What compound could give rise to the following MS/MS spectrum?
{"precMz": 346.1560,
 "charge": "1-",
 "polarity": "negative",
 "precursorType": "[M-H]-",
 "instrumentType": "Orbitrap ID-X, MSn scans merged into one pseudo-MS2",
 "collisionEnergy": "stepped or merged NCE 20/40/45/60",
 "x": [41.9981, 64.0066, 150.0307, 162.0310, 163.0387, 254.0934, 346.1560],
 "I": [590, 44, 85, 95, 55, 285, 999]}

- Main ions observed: 254.0934 C14H12N3O2-, 163.0387 C7H5N3O2-, 162.0310 C7H4N3O2-, 150.0307 C6H4N3O2-, 64.0066 C3N2-, 41.9981 CNO-
- Motif-indicating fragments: 41.9981 = cyanate
- Formula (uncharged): C21H21N3O2
- What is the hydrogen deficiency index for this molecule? 13
- Putative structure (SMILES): Cc1ccccc1C1NC(=O)NC2=C1C(=O)N(CCc1ccccc1)C2
